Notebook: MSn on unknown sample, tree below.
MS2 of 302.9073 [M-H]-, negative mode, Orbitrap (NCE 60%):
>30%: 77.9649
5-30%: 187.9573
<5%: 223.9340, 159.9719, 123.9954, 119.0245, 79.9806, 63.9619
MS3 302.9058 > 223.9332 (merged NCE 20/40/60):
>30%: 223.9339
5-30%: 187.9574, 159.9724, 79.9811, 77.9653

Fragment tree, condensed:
C6H5Cl2N2O4S2- -(HNO2S)-> C6H4Cl2NO2S-
{"formula": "C6H6Cl2N2O4S2", "name": "dichlorphenamide", "smiles": "NS(=O)(=O)c1cc(Cl)c(Cl)c(S(N)(=O)=O)c1"}
